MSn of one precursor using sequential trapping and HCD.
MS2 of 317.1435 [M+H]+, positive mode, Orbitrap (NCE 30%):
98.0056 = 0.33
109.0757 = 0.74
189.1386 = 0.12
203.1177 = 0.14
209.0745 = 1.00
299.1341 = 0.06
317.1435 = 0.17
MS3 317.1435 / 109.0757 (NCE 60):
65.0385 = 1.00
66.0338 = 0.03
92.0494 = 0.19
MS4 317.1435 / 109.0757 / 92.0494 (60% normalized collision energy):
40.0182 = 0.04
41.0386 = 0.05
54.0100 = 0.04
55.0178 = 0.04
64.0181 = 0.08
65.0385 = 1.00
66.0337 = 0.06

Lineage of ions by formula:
C16H21N4OS+, minus C10H12N2OS gives C6H9N2+, minus H3N gives C6H6N+
{"formula": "C16H20N4OS", "smiles": "Cc1cccc(NC(=O)C2CCCN(Cc3cscn3)C2)n1"}
